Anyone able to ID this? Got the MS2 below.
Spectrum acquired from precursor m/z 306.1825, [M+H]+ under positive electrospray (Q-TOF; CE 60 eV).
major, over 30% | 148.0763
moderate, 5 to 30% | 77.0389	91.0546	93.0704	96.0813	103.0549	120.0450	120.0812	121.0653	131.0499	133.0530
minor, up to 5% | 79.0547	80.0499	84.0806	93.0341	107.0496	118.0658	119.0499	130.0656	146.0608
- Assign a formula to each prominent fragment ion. 148.0763 C9H10NO+, 131.0499 C9H7O+, 103.0549 C8H7+
- Which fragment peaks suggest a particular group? 91.0546 = benzyl/tropylium, 77.0389 = phenyl
- Formula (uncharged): C16H23N3O3
- Which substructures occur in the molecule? amide, alcohol, primary amine, secondary amine, benzene ring, piperidine
- Identify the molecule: 4-(aminomethyl)-1-(2,3,4,5-tetrahydro-1,4-benzoxazepine-5-carbonyl)piperidin-4-ol
- SMILES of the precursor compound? NCC1(O)CCN(C(=O)C2NCCOc3ccccc32)CC1
